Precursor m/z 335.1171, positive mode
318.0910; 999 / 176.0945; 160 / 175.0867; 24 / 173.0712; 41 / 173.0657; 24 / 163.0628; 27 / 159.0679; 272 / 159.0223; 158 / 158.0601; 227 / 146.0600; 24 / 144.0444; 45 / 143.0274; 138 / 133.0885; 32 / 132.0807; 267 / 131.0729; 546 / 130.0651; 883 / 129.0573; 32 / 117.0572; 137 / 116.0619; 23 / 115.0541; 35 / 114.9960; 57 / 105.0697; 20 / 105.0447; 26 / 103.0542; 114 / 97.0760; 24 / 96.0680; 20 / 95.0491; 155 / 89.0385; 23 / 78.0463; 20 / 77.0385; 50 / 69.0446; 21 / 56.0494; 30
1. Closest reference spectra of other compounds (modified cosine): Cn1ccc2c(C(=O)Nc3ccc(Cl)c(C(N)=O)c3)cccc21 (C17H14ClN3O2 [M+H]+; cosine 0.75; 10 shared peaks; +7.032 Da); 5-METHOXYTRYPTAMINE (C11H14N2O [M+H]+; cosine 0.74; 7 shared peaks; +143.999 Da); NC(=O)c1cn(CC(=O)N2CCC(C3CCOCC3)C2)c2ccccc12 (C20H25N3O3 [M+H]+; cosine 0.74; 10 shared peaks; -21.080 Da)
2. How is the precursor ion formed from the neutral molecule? [M+H]+
3. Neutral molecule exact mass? 334.1100
4. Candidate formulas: C13H20F2N4S2 (+0.2 ppm), C15H18N4O3S (-0.4 ppm), C14H26Cl2F2S (-0.6 ppm); 40 CHNOPSFCl formulas within 5 ppm
5. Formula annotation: C15H18N4O3S
6. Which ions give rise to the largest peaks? 318.0910 C15H16N3O3S+, 159.0679 C10H9NO+, 132.0807 C9H10N+, 131.0729 C9H9N+, 130.0651 C9H8N+
7. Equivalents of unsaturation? 9
8. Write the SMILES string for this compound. C1CCN(S(=O)(=O)c2cnn(CC)c2)c2cccc(C(N)=O)c21
9. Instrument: Orbitrap ID-X, MSn scans merged into one pseudo-MS2
10. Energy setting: stepped or merged NCE 15/20/40/60
